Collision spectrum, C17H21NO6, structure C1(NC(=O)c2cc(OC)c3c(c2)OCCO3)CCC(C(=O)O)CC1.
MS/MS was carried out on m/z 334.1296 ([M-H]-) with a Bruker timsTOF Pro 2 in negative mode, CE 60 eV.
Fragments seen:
mz:274.106 ab:6
mz:247.087 ab:4 C13H13NO4-
mz:246.080 ab:5 C13H12NO4-
mz:232.098 ab:6 C13H14NO3-
mz:150.032 ab:100 C8H6O3-
mz:137.025 ab:24 C7H5O3-
mz:125.061 ab:3 C7H9O2-
mz:124.077 ab:3 C7H10NO-
mz:123.009 ab:5 C6H3O3-
mz:121.999 ab:27
mz:105.036 ab:2 C7H5O-
mz:81.035 ab:13 C5H5O-
CCS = 183.6
